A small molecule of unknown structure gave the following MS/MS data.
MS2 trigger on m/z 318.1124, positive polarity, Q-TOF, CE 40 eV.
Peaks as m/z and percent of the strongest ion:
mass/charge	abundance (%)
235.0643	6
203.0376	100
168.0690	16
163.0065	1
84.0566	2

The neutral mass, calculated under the [M+H]+ assumption, is 318.1124 - 1.0073 = 317.1051 Da.
55 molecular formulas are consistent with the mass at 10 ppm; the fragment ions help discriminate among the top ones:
C10H13F2N7O3 +1.0 ppm, 100%
C12H19N3O5S +1.8 ppm, 100%
C15H16ClN5O +2.5 ppm, 100%
Fragment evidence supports C15H16ClN5O and C10H13F2N7O3 equally; accepted formula C15H16ClN5O at +2.5 ppm with RDBE 10.
Explaining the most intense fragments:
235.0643 C12H12ClN2O+, loss of C3H5N3
203.0376 C11H8ClN2+, loss of C4H9N3O
168.0690 C11H8N2+, loss of C4H9ClN3O
Likely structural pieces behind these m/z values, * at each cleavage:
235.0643 *C1CC(OC)CN1c1ccc(C#N)c(Cl)c1
203.0376 *C1CC(*)N(c2ccc(C#N)c(Cl)c2)C1
The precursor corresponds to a C15H16ClN5O species with structure COC1CC(c2nncn2C)N(c2ccc(C#N)c(Cl)c2)C1.
